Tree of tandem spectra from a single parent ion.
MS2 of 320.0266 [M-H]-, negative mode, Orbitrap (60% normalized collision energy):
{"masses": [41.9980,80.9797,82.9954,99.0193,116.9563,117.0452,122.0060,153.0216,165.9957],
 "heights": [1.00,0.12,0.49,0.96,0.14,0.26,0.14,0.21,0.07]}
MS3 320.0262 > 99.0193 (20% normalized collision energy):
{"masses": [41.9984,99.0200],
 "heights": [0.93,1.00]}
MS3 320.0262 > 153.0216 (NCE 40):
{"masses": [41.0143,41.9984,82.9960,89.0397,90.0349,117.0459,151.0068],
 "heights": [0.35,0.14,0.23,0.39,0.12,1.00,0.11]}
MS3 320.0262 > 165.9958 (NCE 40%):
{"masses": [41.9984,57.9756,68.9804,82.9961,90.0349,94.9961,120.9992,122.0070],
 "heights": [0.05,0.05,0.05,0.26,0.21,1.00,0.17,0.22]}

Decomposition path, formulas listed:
C14H11ClN3O2S- -(C11H8ClNS)-> C3H3N2O2-
C14H11ClN3O2S- -(C7H5NO2S)-> C7H6ClN2-
C14H11ClN3O2S- -(C7H7ClN2)-> C7H4NO2S-
FORMULA: C14H12ClN3O2S
SMILES: O=C(CNC(=O)c1cccs1)NN=Cc1cccc(Cl)c1
